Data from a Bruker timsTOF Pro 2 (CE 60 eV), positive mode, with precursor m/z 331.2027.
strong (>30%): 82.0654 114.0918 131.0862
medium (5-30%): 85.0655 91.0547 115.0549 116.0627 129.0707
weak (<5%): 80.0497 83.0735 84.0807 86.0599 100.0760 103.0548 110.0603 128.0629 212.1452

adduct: [M+H]+
formula: C19H26N2O3
smiles: c12cc(CC(=O)N3CCCC3(COC)C(=O)NC)ccc1CCC2
